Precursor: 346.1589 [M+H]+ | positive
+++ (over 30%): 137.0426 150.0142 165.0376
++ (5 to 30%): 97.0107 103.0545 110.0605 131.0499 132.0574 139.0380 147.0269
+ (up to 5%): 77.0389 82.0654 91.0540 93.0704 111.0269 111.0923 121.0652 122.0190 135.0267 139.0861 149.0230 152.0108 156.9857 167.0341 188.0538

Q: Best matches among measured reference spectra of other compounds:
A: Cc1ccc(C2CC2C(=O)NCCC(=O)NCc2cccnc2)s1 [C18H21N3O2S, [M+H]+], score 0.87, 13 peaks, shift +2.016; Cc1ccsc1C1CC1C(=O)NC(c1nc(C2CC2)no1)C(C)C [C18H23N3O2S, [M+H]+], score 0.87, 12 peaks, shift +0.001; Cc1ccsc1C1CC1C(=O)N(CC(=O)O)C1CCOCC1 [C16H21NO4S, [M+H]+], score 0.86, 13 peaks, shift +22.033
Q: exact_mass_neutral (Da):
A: 345.1511
Q: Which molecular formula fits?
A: C18H23N3O2S
Q: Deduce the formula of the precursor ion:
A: C18H24N3O2S+
Q: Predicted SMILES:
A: Cc1ccc(C2CC2C(=O)NC(C)c2nc(C3CCCC3)no2)s1
Q: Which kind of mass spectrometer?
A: Bruker timsTOF Pro 2
Q: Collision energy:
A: 40 eV
Q: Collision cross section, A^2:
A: 191.1
